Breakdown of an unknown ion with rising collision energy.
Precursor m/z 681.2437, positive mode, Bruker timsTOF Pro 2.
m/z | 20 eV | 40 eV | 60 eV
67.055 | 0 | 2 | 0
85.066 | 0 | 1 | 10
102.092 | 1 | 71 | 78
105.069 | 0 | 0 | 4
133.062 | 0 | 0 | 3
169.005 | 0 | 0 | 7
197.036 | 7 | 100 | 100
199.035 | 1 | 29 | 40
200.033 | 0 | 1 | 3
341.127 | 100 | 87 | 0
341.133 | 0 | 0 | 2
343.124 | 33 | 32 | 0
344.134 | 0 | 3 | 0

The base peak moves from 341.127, C16H22ClN2O4+, at the lowest energy to 197.036, C10H10ClO2+, at the highest.
Ion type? [2M+H]+. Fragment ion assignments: 341.127 C16H22ClN2O4+; 197.036 C10H10ClO2+; 102.092 C5H12NO+; 85.066 C5H9O+. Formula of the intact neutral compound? C16H21ClN2O4. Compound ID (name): 1-[(9-chloro-3,4-dihydro-2H-1,5-benzodioxepin-7-yl)methyl]-3-[(oxolan-3-yl)methyl]urea. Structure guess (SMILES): O=C(NCc1cc(Cl)c2c(c1)OCCCO2)NCC1CCOC1.
